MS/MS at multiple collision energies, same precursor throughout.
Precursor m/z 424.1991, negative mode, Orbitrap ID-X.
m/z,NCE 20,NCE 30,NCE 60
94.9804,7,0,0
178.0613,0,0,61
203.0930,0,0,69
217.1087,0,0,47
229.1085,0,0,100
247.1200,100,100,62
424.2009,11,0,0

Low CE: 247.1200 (C12H15N4O2-) most intense. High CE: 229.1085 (C12H13N4O-) most intense.
1. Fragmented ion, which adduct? [M-H]-
2. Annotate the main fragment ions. 247.1200 C12H15N4O2-; 229.1085 C12H13N4O-; 217.1087 C11H13N4O-; 203.0930 C10H11N4O-
3. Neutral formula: C22H27N5O4
4. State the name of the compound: 2-[5,6-DIMETHYL-2-(MORPHOLIN-4-YL)-4-OXO-3H,4H,5H-PYRROLO[3,2-D]PYRIMIDIN-3-YL]-N-(4-ETHOXYPHENYL)ACETAMIDE
5. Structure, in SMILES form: CCOc1ccc(NC(=O)Cn2c(N3CCOCC3)nc3cc(C)n(C)c3c2=O)cc1
